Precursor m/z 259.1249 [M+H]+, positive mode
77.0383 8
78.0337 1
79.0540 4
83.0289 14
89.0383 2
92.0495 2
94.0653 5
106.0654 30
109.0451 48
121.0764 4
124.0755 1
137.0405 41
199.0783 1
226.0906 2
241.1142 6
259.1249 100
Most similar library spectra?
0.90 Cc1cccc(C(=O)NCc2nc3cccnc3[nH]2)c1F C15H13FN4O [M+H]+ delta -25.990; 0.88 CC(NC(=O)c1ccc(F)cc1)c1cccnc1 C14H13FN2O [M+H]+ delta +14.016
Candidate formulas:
C17H19Cl (+0.4 ppm), C7H17ClF2N6 (+1.9 ppm), C15H15FN2O (+3.0 ppm), C8H12F2N8 (+9.0 ppm); 15 CHNOPSFCl formulas within 10 ppm
Elemental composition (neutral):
C15H15FN2O
Product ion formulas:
241.1142 C15H14FN2+; 137.0405 C8H6FO+; 121.0764 C7H9N2+; 109.0451 C7H6F+; 106.0654 C7H8N+; 94.0653 C6H8N+; 77.0383 C6H5+
Which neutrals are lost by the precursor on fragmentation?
H2O (water) to 241.1142
Annotation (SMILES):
Cc1ccc(CNC(=O)c2ccc(C)c(F)c2)cn1
Which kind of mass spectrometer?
Bruker timsTOF Pro 2
Which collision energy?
stepped 20/40/60 eV
Collision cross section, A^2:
165.1
